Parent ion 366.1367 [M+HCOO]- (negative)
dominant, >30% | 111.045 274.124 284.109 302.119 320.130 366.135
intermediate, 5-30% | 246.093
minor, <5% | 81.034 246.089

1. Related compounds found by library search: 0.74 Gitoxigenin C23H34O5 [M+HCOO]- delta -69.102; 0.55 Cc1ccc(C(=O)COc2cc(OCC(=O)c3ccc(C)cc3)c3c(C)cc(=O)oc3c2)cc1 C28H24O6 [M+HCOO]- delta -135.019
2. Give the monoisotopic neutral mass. 321.1376
3. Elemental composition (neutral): C17H20FNO4
4. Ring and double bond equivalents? 8
5. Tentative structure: c1ccc(C2CC(NC(=O)C3=CC(O)C(O)C(O)C3)C2)c(F)c1
6. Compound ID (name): (3R,4S,5R)-3,4,5-trihydroxy-N-[(1r,3r)-3-(2-fluorophenyl)cyclobutyl]cyclohex-1-ene-1-carboxamide
7. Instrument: Bruker timsTOF Pro 2
8. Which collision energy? 20 eV
9. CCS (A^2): 188.9
